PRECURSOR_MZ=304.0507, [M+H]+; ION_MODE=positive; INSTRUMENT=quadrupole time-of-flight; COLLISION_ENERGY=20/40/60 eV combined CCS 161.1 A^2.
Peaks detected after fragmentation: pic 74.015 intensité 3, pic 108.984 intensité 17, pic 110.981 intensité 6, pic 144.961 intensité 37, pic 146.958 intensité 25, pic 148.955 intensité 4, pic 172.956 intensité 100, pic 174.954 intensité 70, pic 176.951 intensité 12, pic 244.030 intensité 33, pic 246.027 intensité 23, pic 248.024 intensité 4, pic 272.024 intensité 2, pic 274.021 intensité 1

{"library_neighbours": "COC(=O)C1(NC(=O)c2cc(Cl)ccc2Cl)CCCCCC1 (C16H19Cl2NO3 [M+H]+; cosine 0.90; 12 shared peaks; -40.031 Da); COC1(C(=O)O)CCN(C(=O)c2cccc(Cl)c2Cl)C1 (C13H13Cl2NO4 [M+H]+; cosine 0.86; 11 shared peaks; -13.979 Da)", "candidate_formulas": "C13H15Cl2NO3 (+1.7 ppm), C17H6FN3O2 (-3.2 ppm), C18H10NO2P (-4.9 ppm), C16H11ClFNO2 (-9.3 ppm); 57 CHNOPSFCl formulas within 10 ppm", "formula": "C13H15Cl2NO3", "smiles": "COC(=O)C(NC(=O)c1ccc(Cl)cc1Cl)C(C)C"}
